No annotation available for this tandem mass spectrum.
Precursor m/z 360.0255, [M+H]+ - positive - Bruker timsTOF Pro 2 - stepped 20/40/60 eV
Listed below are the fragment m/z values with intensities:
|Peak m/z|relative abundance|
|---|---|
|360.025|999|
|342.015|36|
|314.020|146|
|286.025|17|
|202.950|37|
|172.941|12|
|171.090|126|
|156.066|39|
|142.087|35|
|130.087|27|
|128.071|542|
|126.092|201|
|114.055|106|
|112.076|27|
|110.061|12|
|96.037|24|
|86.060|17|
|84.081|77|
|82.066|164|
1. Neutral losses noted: CH2O2 (formic acid (or H2O + CO)) to 314.020
2. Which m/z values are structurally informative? 84.081 = tetrahydropyridinium (piperidine type)
3. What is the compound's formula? C14H15BrFNO4
4. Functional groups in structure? carboxylic acid; amide; benzene ring; piperidine; aryl fluoride; aryl bromide
5. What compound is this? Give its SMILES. Brc1ccc(OCC(=O)N2CCC(C(=O)O)CC2)c(F)c1
